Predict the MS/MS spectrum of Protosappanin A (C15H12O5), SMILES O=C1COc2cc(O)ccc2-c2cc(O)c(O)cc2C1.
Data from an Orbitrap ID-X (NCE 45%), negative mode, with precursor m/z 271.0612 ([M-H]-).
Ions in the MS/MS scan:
- 109.029	17 [C6H5O2-]
- 157.065	9 [C11H9O-]
- 159.044	21
- 161.023	27 [C9H5O3-]
- 173.060	13 [C11H9O2-]
- 174.031	9
- 183.044	16 [C12H7O2-]
- 185.060	18 [C12H9O2-]
- 187.039	14 [C11H7O3-]
- 201.055	73 [C12H9O3-]
- 211.039	49 [C13H7O3-]
- 212.047	13 [C13H8O3-]
- 214.026	14 [C12H6O4-]
- 215.070	18 [C13H11O3-]
- 225.055	47 [C14H9O3-]
- 227.034	22 [C13H7O4-]
- 228.042	55 [C13H8O4-]
- 229.050	100 [C13H9O4-]
- 243.065	10 [C14H11O4-]
- 253.050	21 [C15H9O4-]
